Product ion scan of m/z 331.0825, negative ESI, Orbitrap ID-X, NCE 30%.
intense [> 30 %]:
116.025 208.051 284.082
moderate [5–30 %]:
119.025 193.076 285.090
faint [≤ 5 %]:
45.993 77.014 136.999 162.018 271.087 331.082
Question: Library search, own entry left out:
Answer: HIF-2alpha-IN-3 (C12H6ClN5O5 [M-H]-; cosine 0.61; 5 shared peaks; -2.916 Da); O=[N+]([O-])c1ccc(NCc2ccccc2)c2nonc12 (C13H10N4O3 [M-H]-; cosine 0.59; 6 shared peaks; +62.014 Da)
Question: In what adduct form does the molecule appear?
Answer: [M-H]-
Question: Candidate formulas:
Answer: C9H20N2O9S (+2.5 ppm), C18H12N4O3 (-3.5 ppm), C17H20Cl2F2 (-3.7 ppm); 42 CHNOPSFCl formulas within 5 ppm
Question: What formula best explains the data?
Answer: C18H12N4O3
Question: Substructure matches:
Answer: aniline nitrogen; nitro; benzene ring
Question: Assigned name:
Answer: 10074-G5
Question: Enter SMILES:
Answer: O=[N+]([O-])c1ccc(Nc2ccccc2-c2ccccc2)c2nonc12
